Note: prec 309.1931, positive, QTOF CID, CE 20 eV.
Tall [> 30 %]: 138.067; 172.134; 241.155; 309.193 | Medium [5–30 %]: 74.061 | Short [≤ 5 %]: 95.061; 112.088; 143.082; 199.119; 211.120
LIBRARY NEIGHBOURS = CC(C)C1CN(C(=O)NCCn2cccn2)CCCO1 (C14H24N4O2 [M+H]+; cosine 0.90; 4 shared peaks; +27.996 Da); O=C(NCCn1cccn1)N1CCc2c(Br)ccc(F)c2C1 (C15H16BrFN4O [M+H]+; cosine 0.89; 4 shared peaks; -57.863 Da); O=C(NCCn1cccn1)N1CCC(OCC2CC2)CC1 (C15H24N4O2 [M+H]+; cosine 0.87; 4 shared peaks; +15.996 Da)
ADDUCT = [M+H]+
NEUTRAL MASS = 308.1848
CANDIDATE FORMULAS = C13H29N2O4P (-2.2 ppm), C15H24N4O3 (+3.2 ppm), C14H28O7 (+7.5 ppm); 15 CHNOPSFCl formulas within 10 ppm
FORMULA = C15H24N4O3
GROUPS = urea, pyrazole
SMILES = O=C(NCCn1cccn1)N1CCOC2(CCOCC2)CC1
